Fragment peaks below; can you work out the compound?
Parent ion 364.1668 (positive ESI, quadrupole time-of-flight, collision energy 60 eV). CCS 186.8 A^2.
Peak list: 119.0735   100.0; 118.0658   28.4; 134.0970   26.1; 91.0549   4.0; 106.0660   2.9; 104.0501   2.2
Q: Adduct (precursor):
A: [M+H]+
Q: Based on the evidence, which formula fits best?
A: C21H21N3O3
Q: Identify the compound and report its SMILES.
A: CCc1ccccc1N1CC(C(=O)N2CC(=O)Nc3ccccc32)CC1=O
